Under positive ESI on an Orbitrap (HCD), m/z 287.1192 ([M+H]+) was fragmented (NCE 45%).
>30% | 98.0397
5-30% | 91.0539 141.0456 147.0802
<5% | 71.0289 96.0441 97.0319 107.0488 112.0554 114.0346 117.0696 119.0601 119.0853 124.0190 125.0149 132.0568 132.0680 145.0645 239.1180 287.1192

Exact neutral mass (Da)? 286.1118. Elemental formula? C16H15FN2O2. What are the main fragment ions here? 147.0802 C10H11O+, 141.0456 C6H6FN2O+, 98.0397 C5H5FN+. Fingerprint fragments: 91.0539 = benzyl/tropylium. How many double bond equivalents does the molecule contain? 10. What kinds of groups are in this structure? amide; benzene ring; pyridine; aryl fluoride. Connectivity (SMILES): O=C(NC1CCc2ccccc2OC1)c1ccncc1F.
